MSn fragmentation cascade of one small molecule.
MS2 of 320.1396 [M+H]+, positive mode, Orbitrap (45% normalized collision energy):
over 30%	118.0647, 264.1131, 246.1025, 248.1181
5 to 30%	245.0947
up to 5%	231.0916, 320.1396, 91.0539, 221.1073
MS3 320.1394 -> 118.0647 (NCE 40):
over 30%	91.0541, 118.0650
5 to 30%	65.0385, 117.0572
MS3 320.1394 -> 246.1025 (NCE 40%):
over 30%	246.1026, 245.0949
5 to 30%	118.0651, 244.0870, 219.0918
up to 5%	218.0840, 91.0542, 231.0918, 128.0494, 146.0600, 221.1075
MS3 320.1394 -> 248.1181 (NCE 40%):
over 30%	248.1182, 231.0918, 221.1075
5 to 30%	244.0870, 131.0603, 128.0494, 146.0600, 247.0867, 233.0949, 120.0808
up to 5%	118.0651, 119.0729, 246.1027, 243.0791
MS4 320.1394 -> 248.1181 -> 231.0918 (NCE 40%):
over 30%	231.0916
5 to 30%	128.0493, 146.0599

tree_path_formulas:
C19H18N3O2+ -(C11H10N2O2)-> C8H8N+
C19H18N3O2+ -(C3H6O2)-> C16H12N3+
C19H18N3O2+ -(C3H4O2)-> C16H14N3+ -(H3N)-> C16H11N2+
1. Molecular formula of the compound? C19H17N3O2
2. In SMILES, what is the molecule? CCOC(=O)c1nc(N2CCc3ccccc32)c2ccccc2n1
